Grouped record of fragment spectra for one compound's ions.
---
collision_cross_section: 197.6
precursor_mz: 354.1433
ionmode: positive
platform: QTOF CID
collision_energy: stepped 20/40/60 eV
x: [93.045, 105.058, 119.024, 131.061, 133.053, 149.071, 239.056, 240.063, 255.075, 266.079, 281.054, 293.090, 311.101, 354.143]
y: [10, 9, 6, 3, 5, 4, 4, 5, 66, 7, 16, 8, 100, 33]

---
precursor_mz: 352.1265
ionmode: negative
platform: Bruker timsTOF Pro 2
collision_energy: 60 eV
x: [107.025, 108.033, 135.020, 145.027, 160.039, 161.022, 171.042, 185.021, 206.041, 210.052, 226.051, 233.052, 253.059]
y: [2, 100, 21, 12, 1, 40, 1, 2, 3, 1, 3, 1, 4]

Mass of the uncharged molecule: 353.1360 from 354.1433 as [M+H]+, 353.1338 from 352.1265 as [M-H]-.
Determine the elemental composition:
C17H18F3N3O2
Fragment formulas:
from the [M+H]+ precursor, 311.101 C15H14F3N2O2+, 293.090 C15H12F3N2O+, 281.054 C13H8F3N2O2+, 255.075 C12H10F3N2O+, 93.045 C5H5N2+
Tentative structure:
CC(N)C(C)C(=O)Nc1ccc(Oc2ccc(C(F)(F)F)cc2)nc1
